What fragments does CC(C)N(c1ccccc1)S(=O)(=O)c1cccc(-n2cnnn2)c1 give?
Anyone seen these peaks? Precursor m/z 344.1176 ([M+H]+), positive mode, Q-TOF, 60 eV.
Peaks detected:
mz,intensity
76.032,420
77.040,476
90.035,146
91.055,237
92.050,293
93.058,466
104.050,781
115.055,219
117.046,191
118.053,160
118.066,612
119.061,327
119.074,463
120.082,999
132.082,112
134.097,241
146.060,896
166.066,124
167.074,157
Ion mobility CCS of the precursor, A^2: 183.8
